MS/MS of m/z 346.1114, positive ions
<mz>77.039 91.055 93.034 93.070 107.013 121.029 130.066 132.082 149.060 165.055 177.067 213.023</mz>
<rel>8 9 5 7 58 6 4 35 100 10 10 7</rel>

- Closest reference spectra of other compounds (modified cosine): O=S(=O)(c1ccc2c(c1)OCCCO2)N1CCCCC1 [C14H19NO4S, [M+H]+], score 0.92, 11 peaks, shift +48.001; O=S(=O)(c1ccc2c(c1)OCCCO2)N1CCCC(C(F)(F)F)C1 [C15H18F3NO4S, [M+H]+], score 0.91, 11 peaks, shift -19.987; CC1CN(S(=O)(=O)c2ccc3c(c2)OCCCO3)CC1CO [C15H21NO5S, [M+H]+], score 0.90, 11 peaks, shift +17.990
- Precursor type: [M+H]+
- If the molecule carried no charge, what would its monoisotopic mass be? 345.1035
- Formula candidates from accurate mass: C18H19NO4S (+1.9 ppm), C15H17F2NO6 (+5.0 ppm), C9H18F3N7S2 (+7.0 ppm), C9H18F2N5O5P (+8.0 ppm); 75 CHNOPSFCl formulas within 10 ppm
- Assigned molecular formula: C18H19NO4S
- Neutral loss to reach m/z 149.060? C9H11NO2S
- Compute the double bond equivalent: 10
- Does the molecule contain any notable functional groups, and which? sulfonamide; benzene ring
- Structure, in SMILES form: O=S(=O)(c1ccc2c(c1)OCCCO2)N1CCc2ccccc2C1
- Instrument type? Bruker timsTOF Pro 2
- Collision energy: 40 eV
- Collision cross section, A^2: 178.5
